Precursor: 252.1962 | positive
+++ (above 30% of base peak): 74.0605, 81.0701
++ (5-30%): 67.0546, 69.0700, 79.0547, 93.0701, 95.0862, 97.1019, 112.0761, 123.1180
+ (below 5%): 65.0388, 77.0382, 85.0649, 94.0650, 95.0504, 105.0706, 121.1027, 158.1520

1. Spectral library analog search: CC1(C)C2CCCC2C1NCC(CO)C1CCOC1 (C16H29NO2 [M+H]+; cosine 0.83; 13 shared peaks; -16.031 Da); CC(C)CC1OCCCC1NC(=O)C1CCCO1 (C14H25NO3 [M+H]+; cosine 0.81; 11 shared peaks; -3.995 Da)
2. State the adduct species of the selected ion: [M+H]+
3. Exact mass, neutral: 251.1885
4. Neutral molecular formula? C15H25NO2
5. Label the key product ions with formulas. 123.1180 C9H15+, 112.0761 C6H10NO+, 95.0862 C7H11+, 81.0701 C6H9+, 79.0547 C6H7+, 74.0605 C3H8NO+, 69.0700 C5H9+, 67.0546 C5H7+
6. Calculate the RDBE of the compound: 4
7. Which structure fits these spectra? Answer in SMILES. CC(C)(C)C1CC(NC(=O)C2CC=CC2)CCO1
8. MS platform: Bruker timsTOF Pro 2
9. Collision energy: 40 eV
10. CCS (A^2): 159.1
